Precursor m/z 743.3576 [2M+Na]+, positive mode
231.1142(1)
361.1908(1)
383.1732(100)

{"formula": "C23H24N2O2", "fragments": "383.1732 C23H24N2NaO2+", "name": "1-oxo-N-propyl-N-(1,2,3,4-tetrahydronaphthalen-2-yl)-1,2-dihydroisoquinoline-3-carboxamide", "smiles": "CCCN(C(=O)c1cc2ccccc2c(=O)[nH]1)C1CCc2ccccc2C1", "instrument": "Bruker timsTOF Pro 2", "collision_energy": "40 eV", "ccs": "262.6"}
